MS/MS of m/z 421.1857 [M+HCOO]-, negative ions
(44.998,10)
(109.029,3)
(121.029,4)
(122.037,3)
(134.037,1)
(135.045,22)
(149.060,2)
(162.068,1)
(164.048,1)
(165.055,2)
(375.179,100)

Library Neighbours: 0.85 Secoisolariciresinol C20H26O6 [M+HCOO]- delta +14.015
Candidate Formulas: C13H31F2N4O2PS (+0.4 ppm), C17H32F4S2 (-1.8 ppm), C21H28O6 (-2.9 ppm); 35 CHNOPSFCl formulas within 5 ppm
Formula: C21H28O6
Class: Linear diarylheptanoids
Np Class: Shikimates and Phenylpropanoids > Diarylheptanoids > Linear diarylheptanoids
Name: 1,7-bis(4-hydroxy-3-methoxyphenyl)heptane-3,5-diol
Smiles: COc1cc(CCC(O)CC(O)CCc2ccc(O)c(OC)c2)ccc1O
Instrument: Orbitrap ID-X
Collision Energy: NCE 15/20/60 merged
